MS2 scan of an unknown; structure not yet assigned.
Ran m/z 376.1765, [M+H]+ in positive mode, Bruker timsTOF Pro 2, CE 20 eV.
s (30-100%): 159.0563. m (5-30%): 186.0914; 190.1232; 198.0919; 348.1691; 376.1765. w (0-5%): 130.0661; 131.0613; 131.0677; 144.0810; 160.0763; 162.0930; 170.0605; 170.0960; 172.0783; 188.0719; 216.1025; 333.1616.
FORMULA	C21H21N5O2
NAME	1-[3-methyl-4-(1H-1,2,3,4-tetrazol-1-yl)benzoyl]-1,2-dihydrospiro[indole-3,4'-oxane]
SMILES	Cc1cc(C(=O)N2CC3(CCOCC3)c3ccccc32)ccc1-n1cnnn1
